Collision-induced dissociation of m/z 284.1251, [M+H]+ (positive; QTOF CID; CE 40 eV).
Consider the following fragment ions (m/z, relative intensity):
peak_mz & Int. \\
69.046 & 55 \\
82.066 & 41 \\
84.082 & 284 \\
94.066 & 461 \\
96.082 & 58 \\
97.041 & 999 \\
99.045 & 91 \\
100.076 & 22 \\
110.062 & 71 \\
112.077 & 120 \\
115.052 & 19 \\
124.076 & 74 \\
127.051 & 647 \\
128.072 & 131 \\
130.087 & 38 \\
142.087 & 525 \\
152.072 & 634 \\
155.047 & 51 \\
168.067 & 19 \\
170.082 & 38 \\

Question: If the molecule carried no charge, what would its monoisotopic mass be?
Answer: 283.1168
Question: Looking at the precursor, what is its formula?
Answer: C12H18N3O5+
Question: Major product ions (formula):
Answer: 152.072 C8H10NO2+; 127.051 C5H7N2O2+; 97.041 C4H5N2O+
Question: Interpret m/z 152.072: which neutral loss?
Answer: C4H8N2O3
Question: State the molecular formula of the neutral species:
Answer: C12H17N3O5
Question: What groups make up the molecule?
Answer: carboxylic acid; amide; piperidine
Question: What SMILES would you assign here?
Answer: Cc1noc(COCC(=O)N2CCCC(C(=O)O)C2)n1
